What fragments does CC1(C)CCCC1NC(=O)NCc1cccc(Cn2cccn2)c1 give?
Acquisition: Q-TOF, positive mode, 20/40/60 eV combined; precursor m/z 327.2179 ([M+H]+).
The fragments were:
Abundant (over 30%): [120.082 [C8H10N+]; 171.093 [C11H11N2+]; 188.120 [C11H14N3+]; 327.218 [C19H27N4O+]]
Less abundant (5 to 30%): [112.113 [C7H14N+]; 146.061 [C9H8NO+]; 163.088 [C9H11N2O+]; 259.181 [C16H23N2O+]]
